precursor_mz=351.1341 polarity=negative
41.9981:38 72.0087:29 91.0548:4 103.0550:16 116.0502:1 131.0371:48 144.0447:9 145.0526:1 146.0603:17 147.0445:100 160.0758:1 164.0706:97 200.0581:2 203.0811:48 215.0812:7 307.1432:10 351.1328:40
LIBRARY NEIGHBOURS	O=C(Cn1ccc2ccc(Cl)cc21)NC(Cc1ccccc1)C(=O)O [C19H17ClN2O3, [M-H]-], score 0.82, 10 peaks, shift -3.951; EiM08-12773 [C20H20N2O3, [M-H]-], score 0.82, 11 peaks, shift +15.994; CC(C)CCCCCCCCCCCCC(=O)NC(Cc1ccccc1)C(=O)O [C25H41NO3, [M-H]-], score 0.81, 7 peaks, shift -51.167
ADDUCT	[M-H]-
NEUTRAL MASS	352.1423
FORMULA	C20H20N2O4
FRAGMENTS	164.0706 C9H10NO2-, 147.0445 C9H7O2-, 131.0371 C8H5NO-
DIAGNOSTIC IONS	41.9981 = cyanate
CLASS	Carboxylic acids and derivatives / Amino acids, peptides, and analogues
SMILES	COc1ccc2c(ccn2CC(=O)NC(Cc2ccccc2)C(=O)O)c1
NAME	(2S)-2-))2-(5-methoxyindol-1-yl)acetyl(amino(-3-phenylpropanoic acid
INSTRUMENT	Orbitrap ID-X, MSn scans merged into one pseudo-MS2
COLLISION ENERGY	stepped or merged NCE 20/30/40/60
